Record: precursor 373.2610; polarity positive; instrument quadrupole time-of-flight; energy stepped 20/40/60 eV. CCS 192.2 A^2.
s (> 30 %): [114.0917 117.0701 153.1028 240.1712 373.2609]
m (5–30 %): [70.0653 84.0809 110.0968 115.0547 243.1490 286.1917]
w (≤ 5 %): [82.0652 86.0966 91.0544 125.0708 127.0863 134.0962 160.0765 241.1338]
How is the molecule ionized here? [M+H]+. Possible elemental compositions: C11H33FN10OS (-1.7 ppm), C21H32N4O2 (+3.2 ppm), C18H36ClF3N2 (+4.9 ppm), C16H32F4N4O (+6.7 ppm), C14H29FN10O (+7.4 ppm); 23 CHNOPSFCl formulas within 10 ppm. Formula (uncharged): C21H32N4O2. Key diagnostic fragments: 84.0809 = tetrahydropyridinium (piperidine type). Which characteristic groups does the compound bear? tertiary amine; urea; benzene ring; piperidine; morpholine. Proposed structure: CC1c2ccccc2CN1C(=O)NC1CCCN(CCN2CCOCC2)C1.
